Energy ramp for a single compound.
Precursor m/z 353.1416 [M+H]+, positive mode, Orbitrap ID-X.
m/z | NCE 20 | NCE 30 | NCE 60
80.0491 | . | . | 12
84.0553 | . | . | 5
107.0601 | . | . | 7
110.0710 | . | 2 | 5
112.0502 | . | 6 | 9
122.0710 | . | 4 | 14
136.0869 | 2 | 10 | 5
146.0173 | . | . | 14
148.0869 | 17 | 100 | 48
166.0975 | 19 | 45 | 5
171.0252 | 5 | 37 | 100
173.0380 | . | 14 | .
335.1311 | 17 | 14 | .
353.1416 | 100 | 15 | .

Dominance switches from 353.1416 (C16H19F2N4O3+) to 171.0252 (C8H5F2O2+) across the collision energy range.
Q: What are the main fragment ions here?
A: 335.1311 C16H17F2N4O2+; 171.0252 C8H5F2O2+; 166.0975 C8H12N3O+; 148.0869 C8H10N3+; 122.0710 C6H8N3+; 80.0491 C5H6N+
Q: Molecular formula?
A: C16H18F2N4O3
Q: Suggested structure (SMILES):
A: COc1ccc(F)c(C(=O)NCC2CCC(c3n[nH]c(C)n3)O2)c1F
